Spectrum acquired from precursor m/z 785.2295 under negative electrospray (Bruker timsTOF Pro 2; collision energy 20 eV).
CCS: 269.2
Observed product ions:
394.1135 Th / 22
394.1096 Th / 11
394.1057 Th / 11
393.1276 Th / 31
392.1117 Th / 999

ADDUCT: [2M-H]-
FORMULA: C18H23N3O3S2
RDBE: 9
